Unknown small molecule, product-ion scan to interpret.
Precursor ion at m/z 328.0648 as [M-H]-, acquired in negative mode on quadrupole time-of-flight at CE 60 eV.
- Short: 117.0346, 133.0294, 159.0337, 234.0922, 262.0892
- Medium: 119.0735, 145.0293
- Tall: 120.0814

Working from [M-H]-: M = 328.0648 + 1.0073 = 329.0721 Da.
At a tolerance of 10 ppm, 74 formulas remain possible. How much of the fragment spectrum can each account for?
C17H15NO4S -0.3 ppm, 100%
C7H11ClF3N9O -2.0 ppm, 100%
C10H15N7O2S2 -2.4 ppm, 100%
The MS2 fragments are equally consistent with C17H15NO4S and with C10H15N7O2S2; C17H15NO4S is the formula (-0.3 ppm, RDBE 11).
Peak-by-peak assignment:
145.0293 C9H5O2-, loss of C8H9NO2S
120.0814 C8H10N-, loss of C9H4O4S
117.0346 C8H5O-, loss of C9H9NO3S
ID: Cc1cc(C)cc(NS(=O)(=O)c2ccc3oc(=O)ccc3c2)c1  FORMULA: C17H15NO4S
